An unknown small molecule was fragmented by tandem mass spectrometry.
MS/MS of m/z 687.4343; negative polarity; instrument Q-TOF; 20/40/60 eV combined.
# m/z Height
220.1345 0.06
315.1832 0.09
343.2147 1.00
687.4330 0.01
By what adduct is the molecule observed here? [2M-H]-. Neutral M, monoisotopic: 344.2212. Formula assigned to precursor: C38H55N8O4-. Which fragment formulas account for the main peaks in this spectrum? 343.2147 C19H27N4O2-, 315.1832 C17H23N4O2-, 220.1345 C13H18NO2-. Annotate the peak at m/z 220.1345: C13H18NO2-. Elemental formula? C19H28N4O2. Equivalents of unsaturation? 8. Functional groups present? phenol; alcohol; tertiary amine; benzene ring. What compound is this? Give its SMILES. CCn1c(C)nnc1CN(Cc1cccc(O)c1)C1CCC(O)CC1.
